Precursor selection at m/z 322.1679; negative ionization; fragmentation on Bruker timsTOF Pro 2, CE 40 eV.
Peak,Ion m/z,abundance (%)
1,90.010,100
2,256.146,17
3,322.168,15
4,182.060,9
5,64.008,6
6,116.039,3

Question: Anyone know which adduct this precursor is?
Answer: [M-H]-
Question: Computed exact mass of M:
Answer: 323.1746
Question: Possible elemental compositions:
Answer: C18H21N5O (+1.8 ppm), C10H22F5N5O (+2.2 ppm), C16H26N3O2P (-3.4 ppm), C17H26ClN3O (-3.9 ppm), C15H25N5OS (-8.7 ppm); 22 CHNOPSFCl formulas within 10 ppm
Question: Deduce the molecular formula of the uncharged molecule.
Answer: C18H21N5O
Question: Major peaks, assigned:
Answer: 90.010 C4N3-; 64.008 C3N2-
Question: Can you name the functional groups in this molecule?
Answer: amide; nitrile; benzene ring; pyrrolidine; pyrazole
Question: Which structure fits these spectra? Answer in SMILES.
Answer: CC(C)C1CCCN1C(=O)c1ccc(-n2ncc(C#N)c2N)cc1
